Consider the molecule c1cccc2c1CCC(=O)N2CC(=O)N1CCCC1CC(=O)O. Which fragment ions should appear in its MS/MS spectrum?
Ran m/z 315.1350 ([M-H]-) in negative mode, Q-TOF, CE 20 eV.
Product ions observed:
mz_values: [271.145, 315.135, 160.077, 128.072, 186.057]
intensity_values: [100, 31, 17, 8, 5]
